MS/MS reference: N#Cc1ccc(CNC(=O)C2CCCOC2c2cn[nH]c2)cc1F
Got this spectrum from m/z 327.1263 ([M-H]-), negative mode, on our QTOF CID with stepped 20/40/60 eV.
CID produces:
strong (>30%): 151.088 175.031
medium (5-30%): 106.054 120.025 327.125
weak (<5%): 133.077
Collision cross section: 184.0
